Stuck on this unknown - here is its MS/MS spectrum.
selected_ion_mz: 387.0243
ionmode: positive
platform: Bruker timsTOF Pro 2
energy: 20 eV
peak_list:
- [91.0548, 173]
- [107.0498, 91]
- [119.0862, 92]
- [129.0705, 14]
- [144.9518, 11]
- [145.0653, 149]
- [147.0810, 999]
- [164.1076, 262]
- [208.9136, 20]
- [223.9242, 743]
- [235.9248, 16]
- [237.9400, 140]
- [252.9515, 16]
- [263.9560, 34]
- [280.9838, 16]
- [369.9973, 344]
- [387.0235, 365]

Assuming [M+H]+, subtracting the adduct gives 387.0243 - 1.0073 = 386.0170 Da for the neutral.
Mass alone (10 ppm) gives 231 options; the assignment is C15H15ClN2O4S2, error +2.2 ppm, RDBE 9.
Subformula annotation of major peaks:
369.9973 C15H13ClNO4S2+, loss of ammonia (H3N)
237.9400 C6H5ClNO3S2+, loss of C9H11NO
223.9242 C5H3ClNO3S2+, loss of C10H13NO
164.1076 C10H14NO+, loss of C5H2ClNO3S2
147.0810 C10H11O+, loss of C5H5ClN2O3S2
145.0653 C10H9O+, loss of C5H7ClN2O3S2
91.0548 C7H7+, loss of C8H9ClN2O4S2
Product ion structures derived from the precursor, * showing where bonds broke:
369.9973 *S(=O)(=O)c1sc(Cl)cc1C(=O)N1CC(COc2ccccc2)C1
223.9242 *C(=O)c1cc(Cl)sc1S(N)(=O)=O
164.1076 *N1CC(COc2ccccc2)C1
147.0810 *CC(C*)COc1ccccc1
Everything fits NS(=O)(=O)c1sc(Cl)cc1C(=O)N1CC(COc2ccccc2)C1, a C15H15ClN2O4S2 molecule.
